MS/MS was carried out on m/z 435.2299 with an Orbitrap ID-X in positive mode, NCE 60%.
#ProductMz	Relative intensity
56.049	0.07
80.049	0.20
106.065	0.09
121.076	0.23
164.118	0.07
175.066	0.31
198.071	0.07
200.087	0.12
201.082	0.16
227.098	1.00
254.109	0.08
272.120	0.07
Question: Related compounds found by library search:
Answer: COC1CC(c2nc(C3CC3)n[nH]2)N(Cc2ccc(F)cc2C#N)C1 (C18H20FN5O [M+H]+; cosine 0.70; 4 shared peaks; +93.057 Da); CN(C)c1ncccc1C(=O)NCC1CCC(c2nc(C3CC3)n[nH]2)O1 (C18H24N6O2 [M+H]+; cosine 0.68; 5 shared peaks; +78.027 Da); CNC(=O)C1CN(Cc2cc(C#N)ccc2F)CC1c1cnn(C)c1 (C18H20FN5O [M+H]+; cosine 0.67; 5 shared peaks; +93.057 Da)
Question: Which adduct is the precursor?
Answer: [M+H]+
Question: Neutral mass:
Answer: 434.2230
Question: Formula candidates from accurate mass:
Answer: C18H34F4N2O3S (0.0 ppm), C24H27FN6O (-1.0 ppm), C29H29F3 (+1.1 ppm), C17H33F3N2O7 (-3.1 ppm); 61 CHNOPSFCl formulas within 5 ppm
Question: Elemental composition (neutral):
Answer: C24H27FN6O
Question: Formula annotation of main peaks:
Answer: 227.098 C14H12FN2+; 201.082 C12H10FN2+; 175.066 C10H8FN2+; 121.076 C7H9N2+; 80.049 C5H6N+
Question: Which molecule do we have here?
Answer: 1-[1-(3-FLUOROPHENYL)-5-(PIPERIDIN-4-YL)-1H-PYRAZOLE-4-CARBONYL]-4-(PYRIDIN-2-YL)PIPERAZINE
Question: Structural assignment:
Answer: O=C(c1cnn(-c2cccc(F)c2)c1C1CCNCC1)N1CCN(c2ccccn2)CC1
